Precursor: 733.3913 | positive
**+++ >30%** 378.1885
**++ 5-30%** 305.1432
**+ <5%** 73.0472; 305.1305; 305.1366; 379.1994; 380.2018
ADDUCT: [2M+Na]+
FORMULA: C19H25N5O2
SMILES: CNC(=O)CC1(O)CCCN(c2nc(-c3ccncc3)nc(C)c2C)C1
NAME: 2-{1-[5,6-dimethyl-2-(pyridin-4-yl)pyrimidin-4-yl]-3-hydroxypiperidin-3-yl}-N-methylacetamide
INSTRUMENT: Bruker timsTOF Pro 2
COLLISION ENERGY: 60 eV
CCS: 256.0
